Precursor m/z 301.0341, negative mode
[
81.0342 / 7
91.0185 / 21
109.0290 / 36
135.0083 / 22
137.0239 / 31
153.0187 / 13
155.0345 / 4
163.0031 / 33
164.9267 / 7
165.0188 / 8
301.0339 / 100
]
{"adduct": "[M-H]-", "candidate_formulas": "C10H17Cl2FN2OS (-3.0 ppm), C13H12F2O4S (-3.5 ppm), C15H10O7 (-4.2 ppm); 36 CHNOPSFCl formulas within 5 ppm", "formula": "C15H10O7", "class": "Phenylpropanoids and polyketides > Flavonoids > Flavones", "np_class": "Shikimates and Phenylpropanoids / Flavonoids", "smiles": "O=c1c(O)c(-c2cc(O)c(O)c(O)c2)oc2cc(O)ccc12", "name": "Robinetin", "main_family": "Fabaceae", "instrument": "Orbitrap ID-X", "collision_energy": "stepped or merged NCE 20/30/60"}
